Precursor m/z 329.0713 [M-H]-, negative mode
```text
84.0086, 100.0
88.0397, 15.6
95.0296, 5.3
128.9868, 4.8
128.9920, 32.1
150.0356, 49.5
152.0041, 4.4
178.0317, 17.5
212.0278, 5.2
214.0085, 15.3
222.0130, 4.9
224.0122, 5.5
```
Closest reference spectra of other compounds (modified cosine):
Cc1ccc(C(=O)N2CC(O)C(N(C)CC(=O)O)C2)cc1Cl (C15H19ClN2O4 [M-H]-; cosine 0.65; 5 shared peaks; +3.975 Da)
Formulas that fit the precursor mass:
C14H16ClFN2O4 (+0.9 ppm), C16H15N2O4P (+4.9 ppm), C15H19FO3S2 (+7.9 ppm), C12H15ClF4N2O2 (+8.4 ppm), C17H18Cl2F2 (+9.7 ppm); 81 CHNOPSFCl formulas within 10 ppm
Provide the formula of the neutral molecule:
C14H16ClFN2O4
Proposed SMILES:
CN(CC(=O)O)C1CN(C(=O)c2cccc(F)c2Cl)CC1O
MS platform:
Bruker timsTOF Pro 2
Collision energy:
40 eV
CCS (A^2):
188.2
